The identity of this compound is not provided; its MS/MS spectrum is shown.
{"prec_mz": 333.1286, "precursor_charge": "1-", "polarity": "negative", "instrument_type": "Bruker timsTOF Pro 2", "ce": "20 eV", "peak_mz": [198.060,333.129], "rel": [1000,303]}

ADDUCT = [M-H]-
FORMULA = C17H22N2O3S
SMILES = Cc1ccc(S(=O)(=O)NC(CO)c2ccccc2)cc1N(C)C
